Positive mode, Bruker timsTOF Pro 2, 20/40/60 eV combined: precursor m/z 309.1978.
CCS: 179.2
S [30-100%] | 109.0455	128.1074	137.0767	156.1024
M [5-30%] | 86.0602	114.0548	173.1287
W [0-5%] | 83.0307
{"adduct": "[M+H]+", "formula": "C17H25FN2O2", "smiles": "CCCNC(=O)CCCC(=O)NC(C)(C)c1ccc(F)cc1", "name": "N'-[2-(4-fluorophenyl)propan-2-yl]-N-propylpentanediamide"}
